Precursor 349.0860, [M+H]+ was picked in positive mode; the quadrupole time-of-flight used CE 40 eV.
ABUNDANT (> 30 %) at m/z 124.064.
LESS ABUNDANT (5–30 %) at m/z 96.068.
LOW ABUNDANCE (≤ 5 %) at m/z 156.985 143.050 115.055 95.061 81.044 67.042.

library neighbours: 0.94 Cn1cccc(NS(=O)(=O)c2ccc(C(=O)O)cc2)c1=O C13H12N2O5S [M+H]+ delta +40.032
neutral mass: 348.0780
formula: C16H16N2O5S
smiles: Cn1cccc(NS(=O)(=O)c2cc(C(=O)O)cc3c2CCC3)c1=O
